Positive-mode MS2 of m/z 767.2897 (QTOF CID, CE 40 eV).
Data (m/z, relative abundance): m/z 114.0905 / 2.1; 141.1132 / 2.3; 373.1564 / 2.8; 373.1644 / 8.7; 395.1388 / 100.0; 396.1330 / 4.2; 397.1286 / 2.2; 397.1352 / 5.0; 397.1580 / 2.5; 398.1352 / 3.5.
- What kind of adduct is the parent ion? [2M+Na]+
- Neutral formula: C20H24N2O3S
- Please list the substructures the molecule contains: amide, sulfone, aniline nitrogen, benzene ring
- Which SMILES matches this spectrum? S1(=O)(=O)CCC(N(C)C(=O)CNc2ccccc2Cc2ccccc2)C1
